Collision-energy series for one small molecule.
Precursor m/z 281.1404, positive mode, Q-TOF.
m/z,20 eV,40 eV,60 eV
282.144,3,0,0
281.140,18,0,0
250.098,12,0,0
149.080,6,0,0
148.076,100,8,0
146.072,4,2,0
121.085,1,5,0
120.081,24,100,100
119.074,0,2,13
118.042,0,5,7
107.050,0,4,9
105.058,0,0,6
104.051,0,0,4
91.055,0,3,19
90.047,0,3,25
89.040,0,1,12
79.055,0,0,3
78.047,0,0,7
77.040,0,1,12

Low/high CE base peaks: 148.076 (C9H10NO+) / 120.081 (C8H10N+).
adduct	[M+H]+
fragments	250.098 C15H12N3O+; 148.076 C9H10NO+; 120.081 C8H10N+; 119.074 C8H9N+; 91.055 C7H7+; 90.047 C7H6+; 89.040 C7H5+; 77.040 C6H5+
formula	C16H16N4O
smiles	CNC(=O)c1ccc(CN(C)c2ccc(C#N)cn2)cc1
